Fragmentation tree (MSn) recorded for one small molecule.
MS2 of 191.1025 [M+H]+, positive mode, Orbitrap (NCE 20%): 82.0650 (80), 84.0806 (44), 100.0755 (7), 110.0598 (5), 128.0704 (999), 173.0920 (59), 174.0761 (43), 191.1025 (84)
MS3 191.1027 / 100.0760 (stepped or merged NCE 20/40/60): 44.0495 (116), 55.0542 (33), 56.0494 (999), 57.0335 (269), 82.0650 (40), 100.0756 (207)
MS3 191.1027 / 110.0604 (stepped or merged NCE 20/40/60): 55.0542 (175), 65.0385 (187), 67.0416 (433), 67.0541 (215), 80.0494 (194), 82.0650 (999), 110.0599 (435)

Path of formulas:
C7H15N2O4+, minus C2H5NO3 gives C5H10NO+
C7H15N2O4+, minus CH7NO3 gives C6H8NO+
1. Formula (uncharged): C7H14N2O4
2. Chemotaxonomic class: Carboxylic acids and derivatives
3. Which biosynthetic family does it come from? Amino acids and Peptides / Small peptides / Aminoacids
4. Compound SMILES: NC(CCCC(N)C(=O)O)C(=O)O
5. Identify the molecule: 2,6-Diaminopimelic acid
6. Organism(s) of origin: Escherichia coli, Streptomyces sundarbansensis, Streptomyces koyangensis and 13 more
